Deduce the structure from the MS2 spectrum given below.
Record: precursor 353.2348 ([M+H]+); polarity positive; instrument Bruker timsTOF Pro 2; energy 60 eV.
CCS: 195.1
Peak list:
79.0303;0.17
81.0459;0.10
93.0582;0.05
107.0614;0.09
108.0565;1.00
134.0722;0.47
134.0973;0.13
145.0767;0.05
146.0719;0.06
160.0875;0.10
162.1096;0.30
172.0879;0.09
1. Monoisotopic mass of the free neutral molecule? 352.2263
2. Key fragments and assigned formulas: 134.0722 C7H8N3+; 108.0565 C5H6N3+; 79.0303 C4H3N2+
3. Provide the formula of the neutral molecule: C21H28N4O
4. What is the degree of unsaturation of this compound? 10
5. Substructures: amide, aniline nitrogen, benzene ring, piperidine
6. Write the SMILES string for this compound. CN(C(=O)C1CCN(c2cnccn2)CC1)c1ccc(C(C)(C)C)cc1
